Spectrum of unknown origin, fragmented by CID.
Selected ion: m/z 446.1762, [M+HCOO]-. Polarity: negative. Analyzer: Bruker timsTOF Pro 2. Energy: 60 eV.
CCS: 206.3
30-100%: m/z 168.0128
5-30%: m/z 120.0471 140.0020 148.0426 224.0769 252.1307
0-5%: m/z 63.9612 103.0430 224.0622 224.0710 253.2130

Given [M+HCOO]-, one obtains M = 446.1762 - 44.9982 = 401.1780 Da.
Accurate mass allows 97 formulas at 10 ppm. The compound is C21H27N3O3S (+1.7 ppm, 10 rings plus double bonds).
Going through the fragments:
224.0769 C11H14NO2S-, loss of C11H14N2O3
168.0128 C7H6NO2S-, loss of C15H22N2O3
148.0426 C5H10NO2S-, loss of C17H18N2O3
120.0471 C7H6NO-, loss of C15H22N2O4S
63.9612 O2S-, loss of C22H28N3O3
Possible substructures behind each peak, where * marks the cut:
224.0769 *c1ccc(S(=O)(=O)N2CCCCC2)cc1
168.0128 *NCc1ccc(S(*)(=O)=O)cc1
148.0426 *S(=O)(=O)N1CCCCC1
120.0471 *NC(=O)c1cccc(*)c1
Spectrum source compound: CN(C)c1cccc(C(=O)NCc2ccc(S(=O)(=O)N3CCCCC3)cc2)c1, C21H27N3O3S.
